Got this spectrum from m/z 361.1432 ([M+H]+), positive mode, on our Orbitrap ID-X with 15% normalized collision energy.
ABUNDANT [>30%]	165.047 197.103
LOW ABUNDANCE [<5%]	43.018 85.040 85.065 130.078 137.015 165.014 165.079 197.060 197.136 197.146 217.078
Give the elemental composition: C18H21ClN4O2. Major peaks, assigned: 197.103 C8H13N4O2+, 165.047 C10H10Cl+. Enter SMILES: CC1(Cn2cc(C(=O)NC3(c4ccc(Cl)cc4)CCC3)nn2)COC1.
